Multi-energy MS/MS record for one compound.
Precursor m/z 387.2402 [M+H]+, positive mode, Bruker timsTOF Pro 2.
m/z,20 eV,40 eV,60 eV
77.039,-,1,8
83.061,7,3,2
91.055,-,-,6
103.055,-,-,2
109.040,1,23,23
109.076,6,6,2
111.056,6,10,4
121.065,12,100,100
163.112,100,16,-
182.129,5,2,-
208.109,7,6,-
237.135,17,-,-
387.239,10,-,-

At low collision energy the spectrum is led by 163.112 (C11H15O+); at high energy, 121.065 (C8H9O+) takes over.
1. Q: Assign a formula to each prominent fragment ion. 237.135 C11H17N4O2+, 163.112 C11H15O+, 121.065 C8H9O+, 111.056 C5H7N2O+, 109.040 C5H5N2O+
2. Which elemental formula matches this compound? C21H30N4O3
3. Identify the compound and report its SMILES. CCCOc1ccc(CNC(=O)N2CCOC(C)(c3cnn(C)c3)C2)c(C)c1
